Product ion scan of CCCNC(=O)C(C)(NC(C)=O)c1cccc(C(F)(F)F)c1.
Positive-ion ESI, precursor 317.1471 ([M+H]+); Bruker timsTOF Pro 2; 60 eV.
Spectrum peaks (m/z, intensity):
127.0359:48 151.0361:70 168.0627:56 171.0426:90 188.0690:999
CCS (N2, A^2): 169.0
